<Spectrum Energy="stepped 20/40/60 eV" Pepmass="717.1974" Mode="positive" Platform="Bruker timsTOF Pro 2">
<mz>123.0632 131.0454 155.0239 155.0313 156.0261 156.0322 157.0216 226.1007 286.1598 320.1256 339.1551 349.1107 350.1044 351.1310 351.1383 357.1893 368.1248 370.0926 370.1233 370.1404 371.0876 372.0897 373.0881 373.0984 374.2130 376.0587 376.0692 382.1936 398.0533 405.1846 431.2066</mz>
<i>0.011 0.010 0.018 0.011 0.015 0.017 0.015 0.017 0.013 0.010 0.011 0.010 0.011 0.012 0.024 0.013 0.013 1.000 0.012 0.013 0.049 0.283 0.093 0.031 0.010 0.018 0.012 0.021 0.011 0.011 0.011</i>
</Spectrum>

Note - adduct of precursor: [2M+Na]+. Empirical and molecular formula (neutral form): C17H18ClN3O3. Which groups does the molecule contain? amide, methoxy, benzene ring, pyrimidine, aryl chloride. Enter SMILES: COc1ccc(CN(C)C(=O)c2cc(=O)[nH]c(C3CC3)n2)cc1Cl. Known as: N-[(3-chloro-4-methoxyphenyl)methyl]-2-cyclopropyl-N-methyl-6-oxo-1,6-dihydropyrimidine-4-carboxamide.
